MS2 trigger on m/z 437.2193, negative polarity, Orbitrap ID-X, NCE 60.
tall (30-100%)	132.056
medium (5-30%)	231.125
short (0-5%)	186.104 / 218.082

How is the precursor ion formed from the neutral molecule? [M-H]-
Neutral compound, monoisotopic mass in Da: 438.2267
Formula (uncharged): C24H30N4O4
Which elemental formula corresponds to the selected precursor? C24H29N4O4-
Identify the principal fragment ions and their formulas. 231.125 C12H15N4O-; 132.056 C7H6N3-
Sum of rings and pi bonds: 12
What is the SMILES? CCCC(NC(=O)Cc1ccc(OCC)c(OCC)c1)C(=O)Nc1nc2ccccc2[nH]1
Compound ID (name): N-(1H-1,3-BENZODIAZOL-2-YL)-2-[2-(3,4-DIETHOXYPHENYL)ACETAMIDO]PENTANAMIDE
